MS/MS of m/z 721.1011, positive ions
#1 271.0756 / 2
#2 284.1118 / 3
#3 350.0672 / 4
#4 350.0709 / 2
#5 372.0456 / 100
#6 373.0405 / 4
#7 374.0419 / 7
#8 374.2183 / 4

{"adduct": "[2M+Na]+", "formula": "C15H15N3O3S2", "precursor_ion": "C30H30N6NaO6S4+", "instrument": "Bruker timsTOF Pro 2", "collision_energy": "40 eV"}
